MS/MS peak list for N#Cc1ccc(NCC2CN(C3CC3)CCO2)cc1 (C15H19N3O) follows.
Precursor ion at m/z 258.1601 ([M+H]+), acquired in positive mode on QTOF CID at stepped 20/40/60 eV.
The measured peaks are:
ion 70.0662: 4
ion 77.0396: 7
ion 84.0818: 11
ion 86.0610: 5
ion 96.0816: 7
ion 98.0972: 14
ion 102.0343: 17
ion 103.0418: 6
ion 104.0501: 12
ion 114.0921: 22
ion 128.1076: 74
ion 131.0611: 100
ion 140.1078: 25
ion 142.0532: 4
ion 157.0768: 9
ion 258.1608: 55
Ion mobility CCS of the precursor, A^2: 170.7
